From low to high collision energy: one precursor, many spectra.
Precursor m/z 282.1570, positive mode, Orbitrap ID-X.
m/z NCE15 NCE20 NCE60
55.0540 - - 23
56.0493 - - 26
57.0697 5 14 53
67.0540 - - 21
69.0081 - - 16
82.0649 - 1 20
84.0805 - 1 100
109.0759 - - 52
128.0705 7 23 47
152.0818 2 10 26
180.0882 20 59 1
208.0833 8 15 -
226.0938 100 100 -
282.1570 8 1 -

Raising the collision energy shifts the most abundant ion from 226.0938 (C8H12N5O3+) to 84.0805 (C5H10N+).
- Fragmented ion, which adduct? [M+H]+
- Identify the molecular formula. C12H19N5O3
- Candidate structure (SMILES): CC(C)(C)n1nnc(C(=O)N2CCCCC2C(=O)O)n1
